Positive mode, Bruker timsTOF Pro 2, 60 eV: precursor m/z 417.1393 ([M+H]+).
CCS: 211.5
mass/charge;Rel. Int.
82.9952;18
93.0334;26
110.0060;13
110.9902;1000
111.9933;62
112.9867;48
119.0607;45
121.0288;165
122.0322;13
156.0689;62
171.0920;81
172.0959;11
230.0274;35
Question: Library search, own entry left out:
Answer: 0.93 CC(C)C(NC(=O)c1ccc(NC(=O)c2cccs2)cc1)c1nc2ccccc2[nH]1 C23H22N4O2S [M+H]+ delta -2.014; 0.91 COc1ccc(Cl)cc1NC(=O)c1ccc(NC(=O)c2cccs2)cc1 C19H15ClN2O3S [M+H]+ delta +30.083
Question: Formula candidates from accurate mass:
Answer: C14H21ClN8O5 (-0.8 ppm), C23H20N4O2S (+3.2 ppm), C27H22ClFO (-5.5 ppm), C19H22F2O8 (+9.0 ppm); 199 CHNOPSFCl formulas within 10 ppm
Question: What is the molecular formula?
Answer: C23H20N4O2S
Question: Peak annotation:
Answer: 230.0274 C12H8NO2S+, 171.0920 C11H11N2+, 156.0689 C10H8N2+, 119.0607 C7H7N2+, 110.9902 C5H3OS+
Question: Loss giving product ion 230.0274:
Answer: C11H13N3
Question: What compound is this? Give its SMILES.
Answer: O=C(Nc1ccc(C(=O)N2CCCC2c2nc3ccccc3[nH]2)cc1)c1cccs1
